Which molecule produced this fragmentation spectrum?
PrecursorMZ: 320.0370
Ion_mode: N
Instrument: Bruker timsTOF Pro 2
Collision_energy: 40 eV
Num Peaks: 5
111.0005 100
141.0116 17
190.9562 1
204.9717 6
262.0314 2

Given [M-H]-, one obtains M = 320.0370 + 1.0073 = 321.0443 Da.
Elemental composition C12H16ClNO5S (+1.6 ppm, RDBE 5), picked from 83 formulas within 10 ppm.
Breaking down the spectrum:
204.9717 C7H6ClO3S-, loss of C5H9NO2
141.0116 C7H6ClO-, loss of C5H9NO4S
111.0005 C6H4Cl-, loss of C6H11NO5S
Observed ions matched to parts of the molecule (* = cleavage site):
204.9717 *S(=O)(=O)c1cc(Cl)ccc1OC
141.0116 *c1cc(Cl)ccc1OC
111.0005 *c1ccc(Cl)cc1*
The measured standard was 2-(N-propyl-5-chloro-2-methoxybenzenesulfonamido)acetic acid (C12H16ClNO5S), SMILES CCCN(CC(=O)O)S(=O)(=O)c1cc(Cl)ccc1OC.
